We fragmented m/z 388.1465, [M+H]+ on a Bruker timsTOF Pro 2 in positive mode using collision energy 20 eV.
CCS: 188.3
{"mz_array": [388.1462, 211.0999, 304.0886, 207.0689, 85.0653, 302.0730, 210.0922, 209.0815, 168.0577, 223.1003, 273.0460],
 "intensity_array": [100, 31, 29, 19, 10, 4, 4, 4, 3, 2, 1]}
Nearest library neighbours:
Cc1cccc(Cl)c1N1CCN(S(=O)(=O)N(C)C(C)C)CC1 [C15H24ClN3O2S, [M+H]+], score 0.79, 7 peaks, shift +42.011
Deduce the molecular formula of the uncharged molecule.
C17H26ClN3O3S
Parent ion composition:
C17H27ClN3O3S+
Substructure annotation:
aniline nitrogen, sulfonamide, benzene ring, piperazine, aryl chloride
Molecular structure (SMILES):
C1CN(c2c(C)cccc2Cl)CCN1S(=O)(=O)N(C)C1CCOCC1
Proper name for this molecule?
4-(2-chloro-6-methylphenyl)-N-methyl-N-(oxan-4-yl)piperazine-1-sulfonamide
